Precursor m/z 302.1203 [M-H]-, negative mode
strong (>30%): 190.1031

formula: C17H18FNO3
fragments: 190.1031 C12H13FN-
groups: carboxylic acid, amide, benzene ring, aryl fluoride
smiles: O=C(O)C1CC1C(=O)N1CC2(CCCC2)c2c(F)cccc21
name: 2-({4'-fluoro-1',2'-dihydrospiro[cyclopentane-1,3'-indol]-1'-yl}carbonyl)cyclopropane-1-carboxylic acid
instrument: Bruker timsTOF Pro 2
collision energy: 20/40/60 eV combined
ccs: 176.4
